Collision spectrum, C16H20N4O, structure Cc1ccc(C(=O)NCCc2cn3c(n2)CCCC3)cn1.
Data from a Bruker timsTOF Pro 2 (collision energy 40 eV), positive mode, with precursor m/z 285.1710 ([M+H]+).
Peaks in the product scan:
**Big peaks (> 30 %)** 149.1079 [C9H13N2+]
**Mid-size peaks (5–30 %)** 92.0498 [C6H6N+] 107.0606 [C6H7N2+] 108.0681 [C6H8N2+] 120.0447 [C7H6NO+]
CCS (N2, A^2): 172.2
